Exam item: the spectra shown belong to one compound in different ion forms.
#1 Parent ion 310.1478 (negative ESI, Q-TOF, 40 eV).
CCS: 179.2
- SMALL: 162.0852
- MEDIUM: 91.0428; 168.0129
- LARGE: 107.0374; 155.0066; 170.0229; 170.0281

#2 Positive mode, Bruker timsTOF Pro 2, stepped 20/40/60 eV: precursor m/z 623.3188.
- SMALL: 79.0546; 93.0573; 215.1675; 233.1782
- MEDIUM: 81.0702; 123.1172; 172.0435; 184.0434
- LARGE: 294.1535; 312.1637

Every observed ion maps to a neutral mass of 311.1551 from 310.1478 as [M-H]-; 311.1558 from 623.3188 as [2M+H]+.
FORMULA	C16H25NO3S
FRAGMENTS	from the [M-H]- precursor, 170.0281 C7H8NO2S-, 168.0129 C7H6NO2S-, 155.0066 C6H5NO2S-, 91.0428 C6H5N-
SMILES	CS(=O)(=O)c1ccc(NCCCC2CCCCC2O)cc1
